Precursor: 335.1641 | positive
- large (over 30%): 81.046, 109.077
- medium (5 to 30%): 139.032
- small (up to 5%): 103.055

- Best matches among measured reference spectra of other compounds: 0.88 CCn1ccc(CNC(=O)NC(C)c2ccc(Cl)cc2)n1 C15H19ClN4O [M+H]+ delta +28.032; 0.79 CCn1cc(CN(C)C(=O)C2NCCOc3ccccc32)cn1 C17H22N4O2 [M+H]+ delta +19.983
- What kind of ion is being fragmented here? [M+H]+
- Which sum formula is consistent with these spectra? C17H23ClN4O
- Annotate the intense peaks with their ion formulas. 139.032 C8H8Cl+, 109.077 C6H9N2+, 103.055 C8H7+, 81.046 C4H5N2+
- Annotated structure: CCn1nccc1CN(C)CC(=O)NCCc1ccc(Cl)cc1
- Name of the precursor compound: N-[2-(4-chlorophenyl)ethyl]-2-{[(1-ethyl-1H-pyrazol-5-yl)methyl](methyl)amino}acetamide
- Which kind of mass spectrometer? Bruker timsTOF Pro 2
- Energy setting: 60 eV
- Collision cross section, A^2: 178.0
